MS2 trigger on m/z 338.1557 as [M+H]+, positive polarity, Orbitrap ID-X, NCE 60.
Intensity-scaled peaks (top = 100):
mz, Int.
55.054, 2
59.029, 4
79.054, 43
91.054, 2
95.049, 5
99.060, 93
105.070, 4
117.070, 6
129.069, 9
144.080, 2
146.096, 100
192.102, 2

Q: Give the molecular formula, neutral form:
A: C18H21F2NO3
Q: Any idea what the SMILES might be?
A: O=C(C1CCC(F)(F)CC1)N1CCC(C(=O)O)(c2ccccc2)C1
